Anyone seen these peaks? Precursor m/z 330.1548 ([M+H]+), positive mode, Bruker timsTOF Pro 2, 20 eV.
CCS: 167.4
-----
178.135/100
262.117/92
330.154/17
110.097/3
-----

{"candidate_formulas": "C13H23ClF3N3O (-2.0 ppm), C14H18F3N5O (+3.6 ppm), C11H25ClFN5OS (+6.9 ppm), C13H20FN5O4 (-7.3 ppm), C13H26ClF2N3S (-8.7 ppm); 39 CHNOPSFCl formulas within 10 ppm", "formula": "C14H18F3N5O", "fragments": "262.117 C11H15F3N3O+", "rdbe": "7", "smiles": "FC(F)(F)Cc1noc(CN2CCC(Cn3cccn3)CC2)n1"}
